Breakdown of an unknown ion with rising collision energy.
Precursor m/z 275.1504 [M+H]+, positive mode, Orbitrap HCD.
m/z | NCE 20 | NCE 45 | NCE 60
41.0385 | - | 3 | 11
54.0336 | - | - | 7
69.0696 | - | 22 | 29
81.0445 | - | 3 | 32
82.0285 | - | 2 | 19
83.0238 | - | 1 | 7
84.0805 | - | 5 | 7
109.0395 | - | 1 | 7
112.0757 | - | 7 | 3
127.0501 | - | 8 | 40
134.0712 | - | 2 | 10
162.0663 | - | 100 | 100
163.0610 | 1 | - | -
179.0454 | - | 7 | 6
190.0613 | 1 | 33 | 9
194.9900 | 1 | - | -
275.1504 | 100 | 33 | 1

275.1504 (C14H19N4O2+) dominates at low energy and 162.0663 (C8H8N3O+) at high energy.
FORMULA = C14H18N4O2
SMILES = n1c(OC)ccc2nc(C)c(C(=O)N3CCCCC3)n12
